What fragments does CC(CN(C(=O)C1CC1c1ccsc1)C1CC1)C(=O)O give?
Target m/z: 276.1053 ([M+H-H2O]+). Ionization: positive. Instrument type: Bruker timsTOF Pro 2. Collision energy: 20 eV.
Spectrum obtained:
MZ=276.1051|INT=0.102  MZ=220.0807|INT=0.060  MZ=151.0220|INT=1.000  MZ=126.0918|INT=0.168  MZ=123.0280|INT=0.034  MZ=99.0812|INT=0.025  MZ=70.0656|INT=0.082
CCS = 162.8
